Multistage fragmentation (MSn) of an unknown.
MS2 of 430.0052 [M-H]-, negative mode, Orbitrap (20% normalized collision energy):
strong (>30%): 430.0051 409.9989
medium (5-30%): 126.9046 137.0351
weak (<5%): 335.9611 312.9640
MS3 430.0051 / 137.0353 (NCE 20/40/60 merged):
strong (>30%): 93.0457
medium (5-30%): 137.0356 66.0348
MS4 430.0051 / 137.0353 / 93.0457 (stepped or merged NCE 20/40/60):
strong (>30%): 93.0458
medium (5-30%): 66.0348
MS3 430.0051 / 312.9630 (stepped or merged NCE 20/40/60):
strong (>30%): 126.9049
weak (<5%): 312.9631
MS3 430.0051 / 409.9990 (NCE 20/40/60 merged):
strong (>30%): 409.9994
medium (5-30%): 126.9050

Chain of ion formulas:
C15H14FIN3O3-, minus C4H7NO3 gives C11H7FIN2-
C15H14FIN3O3-, minus FH gives C15H13IN3O3-
Molecular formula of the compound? C15H15FIN3O3. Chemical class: Pyridinecarboxylic acids and derivatives. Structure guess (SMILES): O=C(NCC(O)CO)c1ccncc1Nc1ccc(I)cc1F. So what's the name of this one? Pimasertib.
